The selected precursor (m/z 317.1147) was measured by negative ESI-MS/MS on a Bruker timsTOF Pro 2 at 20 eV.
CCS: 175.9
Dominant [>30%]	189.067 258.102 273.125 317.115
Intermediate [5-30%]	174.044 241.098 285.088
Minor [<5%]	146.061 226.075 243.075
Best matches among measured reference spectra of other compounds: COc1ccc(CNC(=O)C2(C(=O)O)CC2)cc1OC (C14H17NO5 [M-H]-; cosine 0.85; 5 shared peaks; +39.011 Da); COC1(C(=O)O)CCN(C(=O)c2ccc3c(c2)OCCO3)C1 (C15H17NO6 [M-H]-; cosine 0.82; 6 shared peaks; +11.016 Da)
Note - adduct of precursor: [M-H]-
Neutral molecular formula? C16H18N2O5
Precursor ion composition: C16H17N2O5-
From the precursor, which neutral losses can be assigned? CH4O (methanol) to 285.088; CO2 (carbon dioxide) to 273.125
Compound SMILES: c1(OC)ccc2[nH]c(C(=O)N3CCC(OC)(C(=O)O)C3)cc2c1
